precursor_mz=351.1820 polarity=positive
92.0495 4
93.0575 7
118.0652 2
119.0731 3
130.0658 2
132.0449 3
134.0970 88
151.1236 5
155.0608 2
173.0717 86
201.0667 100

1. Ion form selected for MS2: [M+H]+
2. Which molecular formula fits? C20H22N4O2
3. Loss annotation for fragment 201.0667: C9H14N2
4. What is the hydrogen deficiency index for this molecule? 12
5. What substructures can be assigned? amide, benzene ring, pyridine, pyrimidine
6. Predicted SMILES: CCCC(NC(=O)CCc1nc2ccccc2c(=O)[nH]1)c1ccccn1
7. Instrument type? Bruker timsTOF Pro 2
8. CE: 40 eV
9. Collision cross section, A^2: 184.1
